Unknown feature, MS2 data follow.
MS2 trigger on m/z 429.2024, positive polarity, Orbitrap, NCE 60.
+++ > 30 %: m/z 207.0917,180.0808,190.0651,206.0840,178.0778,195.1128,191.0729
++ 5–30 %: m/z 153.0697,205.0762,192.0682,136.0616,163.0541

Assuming [M+H-H2O]+, what neutral mass results? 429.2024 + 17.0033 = 446.2057 Da.
Taking C24H26N6O3 from the 86 candidates at 5 ppm (-2.1 ppm error, RDBE 15).
Which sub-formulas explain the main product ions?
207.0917 C14H11N2+, loss of C10H14N4O2
206.0840 C14H10N2+, loss of C10H15N4O2
205.0762 C14H9N2+, loss of C10H16N4O2
195.1128 C10H15N2O2+, loss of C14H10N4
163.0541 C13H7+, loss of C11H18N6O2
153.0697 C12H9+, loss of C12H16N6O2
How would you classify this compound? Benzene and substituted derivatives / Biphenyls and derivatives
The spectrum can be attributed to Olmesartan, C24H26N6O3, CCCc1nc(C(C)(C)O)c(C(=O)O)n1Cc1ccc(-c2ccccc2-c2nn[nH]n2)cc1.
